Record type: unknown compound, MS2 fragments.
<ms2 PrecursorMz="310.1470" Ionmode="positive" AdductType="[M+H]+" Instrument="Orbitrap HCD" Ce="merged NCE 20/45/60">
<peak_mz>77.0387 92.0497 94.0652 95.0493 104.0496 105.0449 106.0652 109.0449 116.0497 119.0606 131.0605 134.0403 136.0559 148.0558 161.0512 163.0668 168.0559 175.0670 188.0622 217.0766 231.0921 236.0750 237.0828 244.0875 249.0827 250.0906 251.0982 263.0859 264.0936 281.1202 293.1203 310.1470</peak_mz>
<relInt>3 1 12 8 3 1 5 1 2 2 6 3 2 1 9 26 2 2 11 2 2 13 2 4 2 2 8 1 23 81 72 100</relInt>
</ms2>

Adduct [M+H]+ -> M = 310.1470 - 1.0073 = 309.1397 Da
Entry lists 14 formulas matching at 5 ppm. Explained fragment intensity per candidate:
C11H24ClN5OS +2.3 ppm, 77%
C17H16FN5 +2.4 ppm, 96%
C10H24N5O2PS +2.9 ppm, 88%
C9H17F6N5 +2.9 ppm, 71%
C17H16FN5 (+2.4 ppm, RDBE 12) gives the best fit to the product ions.
Subformula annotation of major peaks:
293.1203 C17H14FN4+, loss of ammonia (H3N)
281.1202 C16H14FN4+, loss of CH3N
264.0936 C16H11FN3+, loss of CH6N2
244.0875 C16H10N3+, loss of CH7FN2
188.0622 C10H7FN3+, loss of C7H10N2
106.0652 C7H8N+, loss of C10H9FN4
94.0652 C6H8N+, loss of C11H9FN4
77.0387 C6H5+, loss of C11H12FN5; phenyl
Likely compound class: Benzene and substituted derivatives / Phenylmethylamines
ID: NCc1ccc(Nc2ncc(F)c(Nc3ccccc3)n2)cc1  FORMULA: C17H16FN5
